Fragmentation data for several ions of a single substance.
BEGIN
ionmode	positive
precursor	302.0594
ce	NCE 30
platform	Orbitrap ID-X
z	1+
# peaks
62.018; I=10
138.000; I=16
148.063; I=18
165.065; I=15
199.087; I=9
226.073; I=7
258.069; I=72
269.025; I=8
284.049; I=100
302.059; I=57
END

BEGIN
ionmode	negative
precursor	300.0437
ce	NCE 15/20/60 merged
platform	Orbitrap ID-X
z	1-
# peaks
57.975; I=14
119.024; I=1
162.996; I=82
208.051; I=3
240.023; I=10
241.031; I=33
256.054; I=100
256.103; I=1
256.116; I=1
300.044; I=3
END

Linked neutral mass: 301.0521 from 302.0594 as [M+H]+, 301.0510 from 300.0437 as [M-H]-
1. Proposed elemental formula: C14H11N3O3S
2. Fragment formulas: from the [M-H]- precursor, 256.054 C13H10N3OS-; 240.023 C12H6N3OS-; 162.996 C7H3N2OS-
3. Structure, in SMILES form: COc1ccc2nc(Sc3ncccc3C(=O)O)[nH]c2c1
